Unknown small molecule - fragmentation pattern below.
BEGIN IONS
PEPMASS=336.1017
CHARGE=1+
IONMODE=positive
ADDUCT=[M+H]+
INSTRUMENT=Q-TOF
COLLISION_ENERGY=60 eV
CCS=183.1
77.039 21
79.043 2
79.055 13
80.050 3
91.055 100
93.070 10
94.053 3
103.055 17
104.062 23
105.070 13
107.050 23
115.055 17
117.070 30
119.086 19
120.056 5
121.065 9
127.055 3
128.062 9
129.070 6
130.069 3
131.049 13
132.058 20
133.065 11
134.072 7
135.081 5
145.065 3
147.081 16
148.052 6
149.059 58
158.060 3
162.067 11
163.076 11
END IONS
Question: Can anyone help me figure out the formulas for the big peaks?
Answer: 119.086 C9H11+; 117.070 C9H9+; 115.055 C9H7+; 107.050 C7H7O+; 104.062 C8H8+; 103.055 C8H7+; 91.055 C7H7+; 77.039 C6H5+
Question: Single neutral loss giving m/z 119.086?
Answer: C6H7N3O4S
Question: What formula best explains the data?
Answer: C15H17N3O4S
Question: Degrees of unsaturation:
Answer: 9
Question: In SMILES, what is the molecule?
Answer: CC1(C)Cc2cc(S(=O)(=O)Nc3noc(C4CC4)n3)ccc2O1
